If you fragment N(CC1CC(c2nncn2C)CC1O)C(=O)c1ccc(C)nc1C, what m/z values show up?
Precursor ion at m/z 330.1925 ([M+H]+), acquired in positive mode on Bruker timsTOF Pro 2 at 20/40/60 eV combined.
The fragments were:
Strong (> 30 %)	330.193; 134.061; 106.066
Medium (5–30 %)	312.182; 162.103; 77.040; 79.055; 180.114; 179.130
Weak (≤ 5 %)	84.057; 147.080; 152.072
